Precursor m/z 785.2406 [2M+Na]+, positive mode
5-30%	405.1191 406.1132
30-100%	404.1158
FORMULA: C18H21ClFN3O3
INSTRUMENT: Bruker timsTOF Pro 2
COLLISION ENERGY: 40 eV
CCS: 260.9
